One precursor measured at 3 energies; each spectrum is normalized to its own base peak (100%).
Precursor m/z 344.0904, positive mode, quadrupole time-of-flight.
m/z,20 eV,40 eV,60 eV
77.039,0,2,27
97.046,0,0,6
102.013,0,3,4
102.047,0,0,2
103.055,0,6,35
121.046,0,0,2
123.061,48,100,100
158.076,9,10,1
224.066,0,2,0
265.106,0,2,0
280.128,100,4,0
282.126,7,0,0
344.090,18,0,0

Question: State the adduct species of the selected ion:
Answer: [M+H]+
Question: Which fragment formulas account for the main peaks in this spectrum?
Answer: 123.061 C8H8F+, 77.039 C6H5+
Question: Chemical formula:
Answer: C14H18FN3O2S2
Question: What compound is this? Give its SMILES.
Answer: Cc1ccc(CS(=O)(=O)Nc2nnc(C(C)(C)C)s2)cc1F
